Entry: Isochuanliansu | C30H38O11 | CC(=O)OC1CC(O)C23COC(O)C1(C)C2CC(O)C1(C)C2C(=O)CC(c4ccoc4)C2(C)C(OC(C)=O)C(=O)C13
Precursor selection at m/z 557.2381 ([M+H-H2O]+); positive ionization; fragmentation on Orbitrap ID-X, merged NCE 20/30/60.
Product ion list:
      M/Z    Height
 121.0280       100
 437.1960        82
  95.0487        79
 419.1854        68
 163.0750        53
 391.1905        50
 373.1804        41
 557.2373        39
 261.1125        36
 401.1754        31
 325.1439        28
  93.0331        28
